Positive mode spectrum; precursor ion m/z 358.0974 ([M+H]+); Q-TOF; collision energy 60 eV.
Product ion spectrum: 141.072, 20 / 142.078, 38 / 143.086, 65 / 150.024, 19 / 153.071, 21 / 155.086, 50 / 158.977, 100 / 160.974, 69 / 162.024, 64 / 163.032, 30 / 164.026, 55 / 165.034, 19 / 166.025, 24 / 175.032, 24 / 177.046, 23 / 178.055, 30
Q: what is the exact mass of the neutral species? 357.0898. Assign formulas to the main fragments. 178.055 C11H11Cl+, 162.024 C10H7Cl+, 155.086 C12H11+, 143.086 C11H11+, 142.078 C11H10+. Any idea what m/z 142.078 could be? C11H10+. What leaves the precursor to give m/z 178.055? C6H11ClNO3. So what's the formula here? C17H21Cl2NO3. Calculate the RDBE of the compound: 7. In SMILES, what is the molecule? CC(CO)(CO)C(=O)N1CCC(=Cc2cc(Cl)ccc2Cl)CC1.
